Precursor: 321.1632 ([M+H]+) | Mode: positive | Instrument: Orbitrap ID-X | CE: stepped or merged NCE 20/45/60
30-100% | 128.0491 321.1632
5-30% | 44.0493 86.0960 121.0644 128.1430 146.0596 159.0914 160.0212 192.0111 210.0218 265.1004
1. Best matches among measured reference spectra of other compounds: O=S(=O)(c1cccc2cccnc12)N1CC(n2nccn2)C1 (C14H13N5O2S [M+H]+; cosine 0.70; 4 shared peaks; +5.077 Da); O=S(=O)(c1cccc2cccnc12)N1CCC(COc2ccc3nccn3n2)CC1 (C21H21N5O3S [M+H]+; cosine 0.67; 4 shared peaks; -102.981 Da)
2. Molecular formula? C17H24N2O2S
3. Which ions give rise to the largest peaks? 265.1004 C13H17N2O2S+, 192.0111 C9H6NO2S+, 128.1430 C8H18N+, 128.0491 C9H6N+, 86.0960 C5H12N+
4. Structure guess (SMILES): c1(S(=O)(=O)N(CCCC)CCCC)cccc2cccnc12
